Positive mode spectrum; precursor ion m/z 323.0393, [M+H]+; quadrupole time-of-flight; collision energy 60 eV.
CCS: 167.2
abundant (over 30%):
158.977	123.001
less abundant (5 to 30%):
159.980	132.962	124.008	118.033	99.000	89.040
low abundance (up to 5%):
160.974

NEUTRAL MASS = 322.0310
FRAGMENTS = 158.977 C7H5Cl2+, 124.008 C7H5Cl+, 118.033 C4H8NOS+, 89.040 C7H5+
FORMULA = C12H16Cl2N2O2S
GROUPS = primary amine, sulfonamide, benzene ring, pyrrolidine, aryl chloride
SMILES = NCC1CCCN1S(=O)(=O)Cc1ccc(Cl)c(Cl)c1
